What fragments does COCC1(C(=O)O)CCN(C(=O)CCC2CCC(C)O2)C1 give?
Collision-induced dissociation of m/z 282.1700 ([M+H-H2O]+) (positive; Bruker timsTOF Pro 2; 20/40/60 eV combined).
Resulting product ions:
# | ProductMz | abundance
---: | ---: | ---:
1 | 77.0397 | 4
2 | 79.0550 | 4
3 | 81.0705 | 7
4 | 85.0289 | 6
5 | 91.0547 | 3
6 | 93.0706 | 4
7 | 109.0654 | 6
8 | 110.0975 | 3
9 | 127.0760 | 27
10 | 136.0768 | 3
11 | 138.0923 | 13
12 | 156.1026 | 16
13 | 264.1600 | 7
14 | 282.1705 | 100
Ion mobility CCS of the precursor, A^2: 167.7
